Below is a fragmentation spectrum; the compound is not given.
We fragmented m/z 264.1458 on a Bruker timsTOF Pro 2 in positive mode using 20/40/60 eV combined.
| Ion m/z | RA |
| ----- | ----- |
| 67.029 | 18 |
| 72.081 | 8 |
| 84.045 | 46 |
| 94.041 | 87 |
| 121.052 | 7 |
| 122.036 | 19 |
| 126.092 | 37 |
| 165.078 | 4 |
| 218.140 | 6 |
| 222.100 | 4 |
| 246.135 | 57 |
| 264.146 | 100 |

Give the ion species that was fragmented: [M+H]+. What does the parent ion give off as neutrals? H2O (water) to 246.135. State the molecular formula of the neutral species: C12H17N5O2. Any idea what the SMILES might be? CC(C)N1CCC(NC(=O)c2nccnc2N)C1=O.
